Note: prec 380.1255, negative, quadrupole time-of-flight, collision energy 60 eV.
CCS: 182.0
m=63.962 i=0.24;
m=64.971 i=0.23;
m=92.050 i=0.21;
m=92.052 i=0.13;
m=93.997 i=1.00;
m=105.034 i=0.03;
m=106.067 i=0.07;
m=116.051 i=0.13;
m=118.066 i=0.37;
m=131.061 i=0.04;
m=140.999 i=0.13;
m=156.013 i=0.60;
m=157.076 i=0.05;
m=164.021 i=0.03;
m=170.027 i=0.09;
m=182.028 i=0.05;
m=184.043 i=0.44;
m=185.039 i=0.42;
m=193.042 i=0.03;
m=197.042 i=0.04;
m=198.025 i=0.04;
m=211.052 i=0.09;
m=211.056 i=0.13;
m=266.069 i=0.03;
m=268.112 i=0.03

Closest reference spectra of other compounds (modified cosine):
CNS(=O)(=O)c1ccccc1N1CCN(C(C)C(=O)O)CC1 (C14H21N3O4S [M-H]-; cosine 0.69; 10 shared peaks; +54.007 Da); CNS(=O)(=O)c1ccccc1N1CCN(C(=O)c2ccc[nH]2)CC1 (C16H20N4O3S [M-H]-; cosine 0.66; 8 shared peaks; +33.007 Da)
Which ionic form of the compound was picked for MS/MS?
[M-H]-
Uncharged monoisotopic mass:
381.1334
Candidate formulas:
C15H22F3N3O3S (-1.6 ppm), C14H25Cl2N5O3 (-1.8 ppm), C12H23N5O7S (+2.5 ppm), C10H23N9O3S2 (-9.8 ppm); 116 CHNOPSFCl formulas within 10 ppm
Deduce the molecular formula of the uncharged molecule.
C15H22F3N3O3S
Double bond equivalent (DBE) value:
5
What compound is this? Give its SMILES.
CNS(=O)(=O)c1ccccc1N1CCN(CC(O)CC(F)(F)F)CC1
